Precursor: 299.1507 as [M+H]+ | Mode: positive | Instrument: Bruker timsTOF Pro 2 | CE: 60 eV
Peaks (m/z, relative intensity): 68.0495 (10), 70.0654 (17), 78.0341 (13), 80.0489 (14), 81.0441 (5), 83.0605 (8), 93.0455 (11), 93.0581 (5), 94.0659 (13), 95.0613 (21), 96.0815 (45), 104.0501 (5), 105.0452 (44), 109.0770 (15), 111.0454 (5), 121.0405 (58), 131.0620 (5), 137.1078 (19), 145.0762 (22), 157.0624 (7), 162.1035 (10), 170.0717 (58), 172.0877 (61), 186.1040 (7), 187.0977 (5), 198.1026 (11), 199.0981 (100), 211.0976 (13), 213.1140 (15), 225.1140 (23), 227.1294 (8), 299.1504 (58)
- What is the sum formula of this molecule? C16H18N4O2
- Known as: 7-[6-methyl-2-(pyridin-3-yl)pyrimidin-4-yl]-3,9-dioxa-7-azabicyclo[3.3.1]nonane
- 2D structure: Cc1cc(N2CC3COCC(C2)O3)nc(-c2cccnc2)n1
